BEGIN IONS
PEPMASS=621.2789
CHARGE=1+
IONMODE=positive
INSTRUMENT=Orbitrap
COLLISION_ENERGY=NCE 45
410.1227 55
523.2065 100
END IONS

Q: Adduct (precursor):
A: [M+H]+
Q: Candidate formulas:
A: C28H51Cl2FO7S (-0.1 ppm), C24H50Cl2N6O4S2 (+0.7 ppm), C33H35F3N6O3 (-1.0 ppm), C35H47ClF2OS2 (-1.4 ppm), C28H41FN8O3S2 (-1.7 ppm); 315 CHNOPSFCl formulas within 5 ppm
Q: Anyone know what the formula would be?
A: C33H35F3N6O3
Q: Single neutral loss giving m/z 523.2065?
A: C6H10O
Q: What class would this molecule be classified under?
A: Organoheterocyclic compounds / Benzimidazoles
Q: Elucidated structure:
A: CC(C)CCNC(=O)c1ccc2c(c1)nc(Nc1n[nH]c3ccc(-c4ccccc4OC(F)(F)F)cc13)n2C1CCC(O)CC1
Q: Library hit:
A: IRAK inhibitor 4
